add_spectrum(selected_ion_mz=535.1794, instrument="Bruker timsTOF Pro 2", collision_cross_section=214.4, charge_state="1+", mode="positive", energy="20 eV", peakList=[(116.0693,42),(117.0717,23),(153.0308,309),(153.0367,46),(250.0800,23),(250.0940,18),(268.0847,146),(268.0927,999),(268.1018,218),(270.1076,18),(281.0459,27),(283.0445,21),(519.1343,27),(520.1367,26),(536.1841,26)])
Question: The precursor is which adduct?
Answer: [2M+H]+
Question: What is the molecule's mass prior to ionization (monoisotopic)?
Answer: 267.0855
Question: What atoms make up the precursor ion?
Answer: C22H27N6O10+
Question: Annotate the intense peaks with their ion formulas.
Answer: 268.0927 C11H14N3O5+, 153.0308 C6H5N2O3+, 116.0693 C5H10NO2+
Question: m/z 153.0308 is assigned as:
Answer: C6H5N2O3+
Question: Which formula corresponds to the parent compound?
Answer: C11H13N3O5
Question: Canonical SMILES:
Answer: C1CC1N(CC(=O)O)C(=O)Cn1ccc(=O)[nH]c1=O
